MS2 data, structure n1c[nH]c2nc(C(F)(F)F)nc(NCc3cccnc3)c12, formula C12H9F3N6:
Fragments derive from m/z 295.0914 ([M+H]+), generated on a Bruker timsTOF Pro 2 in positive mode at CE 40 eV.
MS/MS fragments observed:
- 65.0386 <0.064>
- 80.0495 <0.035> "C5H6N+"
- 92.0499 <1.000> "C6H6N+"
- 156.0558 <0.042>
- 176.0626 <0.035>
- 183.0669 <0.111>
- 196.0435 <0.056> "C7H4F2N5+"
- 216.0491 <0.086> "C7H5F3N5+"
- 255.0791 <0.137> "C12H8FN6+"
- 275.0844 <0.077> "C12H9F2N6+"
- 278.0652 <0.063> "C12H7F3N5+"
- 295.0917 <0.113> "C12H10F3N6+"
CCS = 161.4
